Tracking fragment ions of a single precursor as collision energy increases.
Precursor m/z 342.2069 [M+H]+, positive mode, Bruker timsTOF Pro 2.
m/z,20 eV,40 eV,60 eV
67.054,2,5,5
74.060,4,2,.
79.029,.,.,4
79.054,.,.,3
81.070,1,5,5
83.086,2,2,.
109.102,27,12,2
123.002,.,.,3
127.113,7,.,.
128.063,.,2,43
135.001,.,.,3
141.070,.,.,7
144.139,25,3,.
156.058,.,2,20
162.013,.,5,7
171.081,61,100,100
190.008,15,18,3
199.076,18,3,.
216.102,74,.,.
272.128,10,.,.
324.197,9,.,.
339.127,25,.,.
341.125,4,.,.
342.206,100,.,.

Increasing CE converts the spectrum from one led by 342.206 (C21H28NO3+) to one led by 171.081 (C12H11O+).
Q: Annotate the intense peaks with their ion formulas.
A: 216.102 C13H14NO2+, 199.076 C13H11O2+, 171.081 C12H11O+, 156.058 C11H8O+, 144.139 C8H18NO+, 128.063 C10H8+, 109.102 C8H13+
Q: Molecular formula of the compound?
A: C21H27NO3
Q: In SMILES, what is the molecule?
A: COc1ccc2cccc(CC(=O)NC3CCOC(C(C)C)C3)c2c1
Q: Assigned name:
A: 2-(7-methoxynaphthalen-1-yl)-N-[2-(propan-2-yl)oxan-4-yl]acetamide
